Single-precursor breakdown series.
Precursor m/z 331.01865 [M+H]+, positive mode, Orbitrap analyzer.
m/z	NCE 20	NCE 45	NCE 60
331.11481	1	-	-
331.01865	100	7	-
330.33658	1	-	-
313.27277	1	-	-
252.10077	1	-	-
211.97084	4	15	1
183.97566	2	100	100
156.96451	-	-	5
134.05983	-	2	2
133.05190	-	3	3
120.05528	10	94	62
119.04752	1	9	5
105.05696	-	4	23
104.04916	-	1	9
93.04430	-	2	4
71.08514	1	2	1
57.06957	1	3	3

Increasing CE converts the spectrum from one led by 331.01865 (C14H12BrN4O+) to one led by 183.97566 (C7H7BrN+).
- Which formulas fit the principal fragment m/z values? 211.97084 C8H7BrNO+; 183.97566 C7H7BrN+; 120.05528 C6H6N3+; 105.05696 C7H7N+
- Determine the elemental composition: C14H11BrN4O
- Translate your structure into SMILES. Cc1ccc(NC(=O)c2ccc3nccn3n2)c(Br)c1
